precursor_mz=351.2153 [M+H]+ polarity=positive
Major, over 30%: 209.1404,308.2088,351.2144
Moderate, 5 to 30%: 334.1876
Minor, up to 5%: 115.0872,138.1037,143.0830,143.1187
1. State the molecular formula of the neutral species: C16H26N6O3
2. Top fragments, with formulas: 334.1876 C16H24N5O3+; 308.2088 C15H26N5O2+; 209.1404 C10H17N4O+
3. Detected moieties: amide, urea, morpholine, pyrimidine
4. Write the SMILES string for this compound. CCCC(NC(N)=O)C(=O)N1CCOC(c2ccnc(N(C)C)n2)C1
5. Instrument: Bruker timsTOF Pro 2
6. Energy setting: 20 eV
7. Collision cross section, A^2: 176.3
